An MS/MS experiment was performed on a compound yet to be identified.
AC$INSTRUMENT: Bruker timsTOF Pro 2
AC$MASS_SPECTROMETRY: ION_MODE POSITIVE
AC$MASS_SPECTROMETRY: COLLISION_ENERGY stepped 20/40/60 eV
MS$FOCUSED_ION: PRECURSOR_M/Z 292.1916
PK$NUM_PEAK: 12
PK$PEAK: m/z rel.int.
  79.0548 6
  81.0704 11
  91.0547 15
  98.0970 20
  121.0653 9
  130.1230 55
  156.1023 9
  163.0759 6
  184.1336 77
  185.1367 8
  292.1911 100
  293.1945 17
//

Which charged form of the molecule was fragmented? [M+H]+
Precursor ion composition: C17H26NO3+
Top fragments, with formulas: 184.1336 C10H18NO2+; 156.1023 C8H14NO2+; 130.1230 C7H16NO+; 121.0653 C8H9O+; 98.0970 C6H12N+; 91.0547 C7H7+; 81.0704 C6H9+; 79.0548 C6H7+
Determine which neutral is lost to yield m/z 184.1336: C7H8O
Which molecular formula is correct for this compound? C17H25NO3
Double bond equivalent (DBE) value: 6
Annotated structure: COCC1(C)CCN(C(=O)CCOc2cccc(C)c2)C1
